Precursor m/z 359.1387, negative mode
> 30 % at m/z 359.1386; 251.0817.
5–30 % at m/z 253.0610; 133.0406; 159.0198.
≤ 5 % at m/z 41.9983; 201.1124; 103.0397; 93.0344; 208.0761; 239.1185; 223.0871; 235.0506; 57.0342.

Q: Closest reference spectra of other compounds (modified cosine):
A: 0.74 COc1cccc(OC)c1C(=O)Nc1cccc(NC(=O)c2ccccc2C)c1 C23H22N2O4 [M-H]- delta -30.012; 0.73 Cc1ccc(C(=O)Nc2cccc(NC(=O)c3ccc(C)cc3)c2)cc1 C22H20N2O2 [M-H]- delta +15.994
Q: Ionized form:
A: [M-H]-
Q: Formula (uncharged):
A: C22H20N2O3
Q: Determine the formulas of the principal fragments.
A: 253.0610 C14H9N2O3-; 251.0817 C15H11N2O2-; 159.0198 C8H3N2O2-; 133.0406 C7H5N2O-; 41.9983 CNO-
Q: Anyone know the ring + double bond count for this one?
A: 14
Q: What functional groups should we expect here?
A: amide; methoxy; benzene ring
Q: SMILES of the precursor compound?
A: COc1ccccc1C(=O)Nc1cccc(NC(=O)c2cccc(C)c2)c1
Q: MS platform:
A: Orbitrap ID-X
Q: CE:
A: stepped or merged NCE 20/45/60
